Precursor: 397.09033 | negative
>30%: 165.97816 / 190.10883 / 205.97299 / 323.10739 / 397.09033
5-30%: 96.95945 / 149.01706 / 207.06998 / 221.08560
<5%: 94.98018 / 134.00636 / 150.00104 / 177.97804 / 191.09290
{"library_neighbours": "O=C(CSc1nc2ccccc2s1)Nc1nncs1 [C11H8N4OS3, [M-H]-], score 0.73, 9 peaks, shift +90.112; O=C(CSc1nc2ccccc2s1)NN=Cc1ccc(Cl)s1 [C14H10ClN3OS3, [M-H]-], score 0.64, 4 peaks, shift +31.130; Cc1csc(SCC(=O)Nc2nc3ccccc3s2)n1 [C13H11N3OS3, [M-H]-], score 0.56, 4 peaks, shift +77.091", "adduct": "[M-H]-", "formula": "C18H18N6OS2", "precursor_ion": "C18H17N6OS2-", "fragments": "221.08560 C10H13N4S-; 207.06998 C9H11N4S-; 205.97299 C9H4NOS2-; 191.09290 C9H11N4O-; 190.10883 C9H12N5-; 177.97804 C8H4NS2-; 165.97816 C7H4NS2-; 134.00636 C7H4NS-", "smiles": "N(C(=O)CSc1nc2ccccc2s1)c1nc(N(CC)CC)ncc1C#N", "instrument": "Orbitrap ID-X", "collision_energy": "NCE 20"}
